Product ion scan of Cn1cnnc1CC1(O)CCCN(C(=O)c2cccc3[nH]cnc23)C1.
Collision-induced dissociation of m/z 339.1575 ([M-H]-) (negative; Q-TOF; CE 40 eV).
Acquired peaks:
# HIGH (over 30%)
242.0940 [C13H12N3O2-]
# MID (5 to 30%)
81.0337 [C5H5O-]; 96.0568 [C4H6N3-]; 116.0379 [C7H4N2-]; 117.0467 [C7H5N2-]; 224.0828 [C13H10N3O-]
# LOW (up to 5%)
144.0321; 145.0403 [C8H5N2O-]; 214.0969 [C12H12N3O-]; 243.0931; 321.1475 [C17H17N6O-]
CCS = 177.6
